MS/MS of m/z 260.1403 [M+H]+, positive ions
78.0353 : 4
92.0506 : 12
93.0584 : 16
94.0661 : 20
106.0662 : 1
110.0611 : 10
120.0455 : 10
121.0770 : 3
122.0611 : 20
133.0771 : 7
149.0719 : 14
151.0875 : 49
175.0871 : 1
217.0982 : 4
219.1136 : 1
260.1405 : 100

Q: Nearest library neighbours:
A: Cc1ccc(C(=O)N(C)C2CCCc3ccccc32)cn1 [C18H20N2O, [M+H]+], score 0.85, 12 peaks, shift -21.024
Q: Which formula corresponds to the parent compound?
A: C14H17N3O2
Q: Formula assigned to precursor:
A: C14H18N3O2+
Q: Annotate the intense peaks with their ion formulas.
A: 151.0875 C8H11N2O+, 122.0611 C7H8NO+, 94.0661 C6H8N+
Q: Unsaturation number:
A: 8
Q: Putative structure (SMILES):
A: n1oc(C)c(CN(C)C(=O)c2ccc(C)nc2)c1C
Q: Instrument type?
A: Bruker timsTOF Pro 2
Q: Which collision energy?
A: stepped 20/40/60 eV
Q: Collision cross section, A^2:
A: 160.6
